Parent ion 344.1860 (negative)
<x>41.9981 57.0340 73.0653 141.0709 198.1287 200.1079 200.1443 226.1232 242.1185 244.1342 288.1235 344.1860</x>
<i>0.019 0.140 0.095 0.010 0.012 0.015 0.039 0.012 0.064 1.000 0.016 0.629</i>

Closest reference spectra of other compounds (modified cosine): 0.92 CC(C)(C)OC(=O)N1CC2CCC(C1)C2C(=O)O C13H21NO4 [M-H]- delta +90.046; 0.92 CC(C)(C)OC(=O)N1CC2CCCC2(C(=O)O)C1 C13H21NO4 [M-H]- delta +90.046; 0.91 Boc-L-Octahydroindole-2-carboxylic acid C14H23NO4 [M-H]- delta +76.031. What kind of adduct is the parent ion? [M-H]-. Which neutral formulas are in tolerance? C15H27F4NO3 (+1.7 ppm), C20H27NO4 (-2.1 ppm), C11H29FN5O4P (-2.4 ppm); 15 CHNOPSFCl formulas within 5 ppm. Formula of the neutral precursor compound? C20H27NO4. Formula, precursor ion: C20H26NO4-. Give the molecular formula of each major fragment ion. 244.1342 C15H18NO2-; 242.1185 C15H16NO2-; 200.1443 C14H18N-; 73.0653 C4H9O-; 57.0340 C3H5O-. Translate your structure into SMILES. CC(C)(C)OC(=O)N1CCC2(CC1)CC(CC(=O)O)c1ccccc12. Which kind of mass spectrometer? Orbitrap ID-X, MSn scans merged into one pseudo-MS2. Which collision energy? NCE 20/40/45/60 merged.
